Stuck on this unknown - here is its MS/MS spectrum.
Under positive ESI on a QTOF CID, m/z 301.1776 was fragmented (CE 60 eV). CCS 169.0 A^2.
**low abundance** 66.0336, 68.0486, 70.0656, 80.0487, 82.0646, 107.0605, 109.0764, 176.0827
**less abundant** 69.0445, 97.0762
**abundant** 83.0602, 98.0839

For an [M+H]+ ion, the uncharged species has mass 301.1776 - 1.0073 = 300.1703 Da.
Searched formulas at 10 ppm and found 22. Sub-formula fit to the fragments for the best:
C15H20N6O +1.5 ppm, 100%
C12H21FN6O2 -2.3 ppm, 100%
C15H28N2S2 +3.1 ppm, 99%
C13H25N4O2P -4.0 ppm, 99%
C14H24N2O5 +6.0 ppm, 99%
Rather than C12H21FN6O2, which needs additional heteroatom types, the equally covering C15H20N6O is selected (+1.5 ppm, RDBE 9).
How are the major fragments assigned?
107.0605 C6H7N2+, loss of C9H14N4O
98.0839 C5H10N2+, loss of C10H11N4O
97.0762 C5H9N2+, loss of C10H12N4O
83.0602 C4H7N2+, loss of C11H14N4O
69.0445 C3H5N2+, loss of C12H16N4O
Product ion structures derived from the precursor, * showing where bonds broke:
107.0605 *c1cc(C)nc(C)n1
98.0839 *C1CN(*)CCN1C
97.0762 *C1CN(*)CCN1C
83.0602 *C(*)c1ncc[nH]1
Assigned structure Cc1cc(C(=O)N2CCN(C)C(c3ncc[nH]3)C2)nc(C)n1; molecular formula C15H20N6O.
